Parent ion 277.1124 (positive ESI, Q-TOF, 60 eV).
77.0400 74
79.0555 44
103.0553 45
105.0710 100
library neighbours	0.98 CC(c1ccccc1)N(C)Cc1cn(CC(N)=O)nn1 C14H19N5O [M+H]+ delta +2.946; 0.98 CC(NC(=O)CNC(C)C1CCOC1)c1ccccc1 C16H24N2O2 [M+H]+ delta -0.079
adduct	[M+H]+
neutral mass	276.1045
candidate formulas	C13H16N4OS (+2.3 ppm), C7H18F2N4O3S (-6.0 ppm), C15H14F2N2O (-8.3 ppm); 25 CHNOPSFCl formulas within 10 ppm
formula	C13H16N4OS
groups	amide; thioether; benzene ring
smiles	Cc1cccc(CSc2nnc(C)n2CC(N)=O)c1
